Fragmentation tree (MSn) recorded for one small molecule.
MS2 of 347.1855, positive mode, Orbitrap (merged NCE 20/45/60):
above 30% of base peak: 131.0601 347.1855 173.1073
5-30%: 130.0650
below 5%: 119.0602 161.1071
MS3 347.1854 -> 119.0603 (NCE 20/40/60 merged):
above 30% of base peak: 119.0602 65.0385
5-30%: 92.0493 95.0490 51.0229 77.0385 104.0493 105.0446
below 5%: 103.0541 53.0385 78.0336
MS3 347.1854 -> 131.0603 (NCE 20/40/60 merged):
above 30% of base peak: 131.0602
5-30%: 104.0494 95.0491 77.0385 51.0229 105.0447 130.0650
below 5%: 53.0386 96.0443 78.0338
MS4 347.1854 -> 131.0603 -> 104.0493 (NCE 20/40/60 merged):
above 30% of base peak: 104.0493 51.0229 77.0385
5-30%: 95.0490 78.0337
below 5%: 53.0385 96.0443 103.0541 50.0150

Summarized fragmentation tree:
C21H23N4O+ -(C14H16N2O)-> C7H7N2+
C21H23N4O+ -(C13H16N2O)-> C8H7N2+ -(CHN)-> C7H6N+
{"adduct": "[M+H]+", "formula": "C21H22N4O", "name": "2-(1H-INDOL-3-YL)-N-{[1-(PROPAN-2-YL)-1H-1,3-BENZODIAZOL-5-YL]METHYL}ACETAMIDE", "smiles": "O=C(Cc1c[nH]c2ccccc12)NCc1ccc2c(c1)ncn2C(C)C"}
